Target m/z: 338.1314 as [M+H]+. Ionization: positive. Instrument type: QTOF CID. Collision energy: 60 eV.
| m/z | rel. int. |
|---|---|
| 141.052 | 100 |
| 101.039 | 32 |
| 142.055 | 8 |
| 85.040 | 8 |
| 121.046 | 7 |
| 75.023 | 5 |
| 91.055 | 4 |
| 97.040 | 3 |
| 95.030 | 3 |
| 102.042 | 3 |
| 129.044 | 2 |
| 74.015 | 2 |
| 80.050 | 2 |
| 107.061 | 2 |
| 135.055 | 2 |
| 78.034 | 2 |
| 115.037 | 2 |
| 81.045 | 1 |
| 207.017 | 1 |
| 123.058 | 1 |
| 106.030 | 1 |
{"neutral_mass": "337.1238", "precursor_ion": "C16H18F2N3O3+", "fragments": "141.052 C8H7F2+; 97.040 C4H5N2O+; 91.055 C7H7+; 85.040 C3H5N2O+", "diagnostic_ions": "91.055 = benzyl/tropylium", "formula": "C16H17F2N3O3", "groups": "amide; benzene ring; pyrazole; aryl fluoride", "smiles": "Cc1cc(F)c(CC(=O)NC2COCC2Oc2cn[nH]c2)cc1F"}
